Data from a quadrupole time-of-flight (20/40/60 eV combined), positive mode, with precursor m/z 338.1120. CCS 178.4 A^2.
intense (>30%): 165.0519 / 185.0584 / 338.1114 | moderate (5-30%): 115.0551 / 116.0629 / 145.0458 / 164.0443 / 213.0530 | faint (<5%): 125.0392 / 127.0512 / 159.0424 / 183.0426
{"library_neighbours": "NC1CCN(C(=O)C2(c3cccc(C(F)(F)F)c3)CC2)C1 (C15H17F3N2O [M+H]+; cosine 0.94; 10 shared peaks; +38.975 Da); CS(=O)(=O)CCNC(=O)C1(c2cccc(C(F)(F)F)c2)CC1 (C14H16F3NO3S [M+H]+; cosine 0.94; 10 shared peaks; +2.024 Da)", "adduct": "[M+H]+", "formula": "C16H14F3N3O2", "fragments": "213.0530 C11H8F3O+, 185.0584 C10H8F3+, 183.0426 C10H6F3+, 164.0443 C7H6N3O2+", "smiles": "Cc1cc(NC(=O)C2(c3ccc(C(F)(F)F)cc3)CC2)nc(=O)[nH]1"}
